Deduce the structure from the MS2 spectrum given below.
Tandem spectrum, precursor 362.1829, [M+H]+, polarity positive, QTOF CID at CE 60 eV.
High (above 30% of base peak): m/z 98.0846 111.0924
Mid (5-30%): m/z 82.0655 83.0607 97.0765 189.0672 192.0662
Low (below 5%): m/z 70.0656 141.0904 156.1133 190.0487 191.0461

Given [M+H]+, one obtains M = 362.1829 - 1.0073 = 361.1756 Da.
Candidate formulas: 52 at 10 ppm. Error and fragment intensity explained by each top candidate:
C14H24FN5O5 -1.4 ppm, 98%
C17H23N5O4 +1.7 ppm, 100%
C15H25F2N5OS +2.3 ppm, 100%
C12H24ClN9O2 +4.1 ppm, 100%
C11H24N9O3P +4.6 ppm, 99%
Coverage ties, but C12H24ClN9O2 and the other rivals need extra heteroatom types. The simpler C17H23N5O4 is right (+1.7 ppm; RDBE 9).
Fragment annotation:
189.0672 C10H9N2O2+, loss of C7H15N3O2
111.0924 C6H11N2+, loss of C11H13N3O4
98.0846 C5H10N2+, loss of C12H14N3O4
97.0765 C5H9N2+, loss of C12H15N3O4
83.0607 C4H7N2+, loss of C13H17N3O4
Interpreted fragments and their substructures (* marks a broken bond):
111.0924 *CN1CCN(C*)CC1
83.0607 *N1CCN(*)CC1
The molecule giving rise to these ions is COc1cc2nc(CN3CCN(CC(N)=O)CC3)[nH]c(=O)c2cc1OC (C17H23N5O4).
